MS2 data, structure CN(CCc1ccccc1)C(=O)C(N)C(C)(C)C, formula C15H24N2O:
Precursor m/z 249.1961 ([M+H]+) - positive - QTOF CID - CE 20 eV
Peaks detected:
strong (>30%): 86.097 136.113
medium (5-30%): 105.070 249.196
